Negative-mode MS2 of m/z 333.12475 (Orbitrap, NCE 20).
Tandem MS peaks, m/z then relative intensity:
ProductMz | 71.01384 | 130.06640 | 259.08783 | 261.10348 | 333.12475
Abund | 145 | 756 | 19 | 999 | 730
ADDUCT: [M-H]-
CANDIDATE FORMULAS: C20H18N2O3 (+0.8 ppm), C18H20F2N2S (+1.5 ppm), C15H27ClN2S2 (+4.8 ppm); 33 CHNOPSFCl formulas within 5 ppm
FORMULA: C20H18N2O3
SMILES: Cc1[nH]c2ccccc2c1C1c2ccccc2C(=O)N1CCC(=O)O
